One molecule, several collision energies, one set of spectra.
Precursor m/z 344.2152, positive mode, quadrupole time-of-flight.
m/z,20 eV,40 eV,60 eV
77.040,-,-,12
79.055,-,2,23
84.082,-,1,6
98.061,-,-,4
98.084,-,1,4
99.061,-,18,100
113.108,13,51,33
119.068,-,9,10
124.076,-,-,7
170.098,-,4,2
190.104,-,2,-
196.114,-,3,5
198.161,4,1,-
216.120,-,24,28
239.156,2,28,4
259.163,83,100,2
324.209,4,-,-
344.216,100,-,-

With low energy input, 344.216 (C17H28F2N3O2+) is the prominent product ion; with high energy input, 99.061 (C6H8F+) is.
Name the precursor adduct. [M+H]+
Which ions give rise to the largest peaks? 259.163 C13H21F2N2O+, 216.120 C11H16F2NO+, 113.108 C6H13N2+, 99.061 C6H8F+
Molecular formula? C17H27F2N3O2
Give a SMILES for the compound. CC(C(=O)NC1CC1)N1CCN(C(=O)C2CCC(F)(F)CC2)CC1
